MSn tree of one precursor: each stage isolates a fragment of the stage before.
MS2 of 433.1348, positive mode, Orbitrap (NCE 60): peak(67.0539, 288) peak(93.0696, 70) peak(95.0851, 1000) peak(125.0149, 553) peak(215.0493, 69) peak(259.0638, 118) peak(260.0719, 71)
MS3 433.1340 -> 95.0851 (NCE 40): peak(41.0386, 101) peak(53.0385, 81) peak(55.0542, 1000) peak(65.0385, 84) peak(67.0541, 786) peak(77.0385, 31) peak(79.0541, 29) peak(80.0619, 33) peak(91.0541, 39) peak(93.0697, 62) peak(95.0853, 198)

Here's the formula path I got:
C22H26ClN2O3S+ -(C15H15ClN2O3S)-> C7H11+
{"adduct": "[M+H]+", "formula": "C22H25ClN2O3S", "smiles": "CS(=O)(=O)N(Cc1ccccc1Cl)c1ccc(C(=O)NC2CC3CCC2C3)cc1"}
